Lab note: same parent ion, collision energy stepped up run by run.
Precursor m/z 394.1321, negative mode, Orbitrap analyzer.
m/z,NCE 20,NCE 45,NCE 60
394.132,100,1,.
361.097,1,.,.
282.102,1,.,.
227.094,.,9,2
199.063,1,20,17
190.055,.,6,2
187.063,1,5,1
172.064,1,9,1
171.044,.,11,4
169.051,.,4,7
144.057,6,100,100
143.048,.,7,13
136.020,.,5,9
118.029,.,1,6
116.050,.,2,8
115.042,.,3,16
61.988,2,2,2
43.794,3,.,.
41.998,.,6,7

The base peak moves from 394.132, C20H17FN5O3-, at the lowest energy to 144.057, C8H6N3-, at the highest.
Precursor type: [M-H]-
Fragment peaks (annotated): 199.063 C10H7N4O-; 171.044 C9H5N3O-; 144.057 C8H6N3-; 143.048 C8H5N3-
Molecular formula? C20H18FN5O3
Putative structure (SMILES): c1cc(OC)c(F)cc1C1=NOC(CNC(=O)c2cn[nH]c2-c2ccncc2)C1
